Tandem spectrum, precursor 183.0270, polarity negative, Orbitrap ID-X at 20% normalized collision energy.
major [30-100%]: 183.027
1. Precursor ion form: [M-H]-
2. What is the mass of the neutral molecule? 184.0347
3. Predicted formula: C6H7F3O3
4. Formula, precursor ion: C6H6F3O3-
